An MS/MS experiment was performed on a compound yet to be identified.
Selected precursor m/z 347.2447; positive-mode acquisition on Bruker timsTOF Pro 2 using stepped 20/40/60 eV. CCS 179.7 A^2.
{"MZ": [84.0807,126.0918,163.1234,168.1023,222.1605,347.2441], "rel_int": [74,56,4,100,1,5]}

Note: [M+H]+ assumed; M = 347.2447 - 1.0073 = 346.2374 Da.
17 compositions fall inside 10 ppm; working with C19H30N4O2 (+1.6 ppm; RDBE 7).
Consistent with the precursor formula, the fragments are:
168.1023 C9H14NO2+, loss of C10H17N3
163.1234 C10H15N2+, loss of C9H16N2O2
126.0918 C7H12NO+, loss of C12H19N3O
84.0807 C5H10N+, loss of C14H21N3O2; tetrahydropyridinium (piperidine type)
Interpreted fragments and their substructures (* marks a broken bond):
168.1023 *C(=O)CC1CCCCN1C(C)=O
163.1234 *CCCC(*)c1c(C)nn(C)c1C
126.0918 *C1CCCCN1C(C)=O
84.0807 *C1CCCCN1*
Correct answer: CC(=O)N1CCCCC1CC(=O)N1CCCC1c1c(C)nn(C)c1C with formula C19H30N4O2
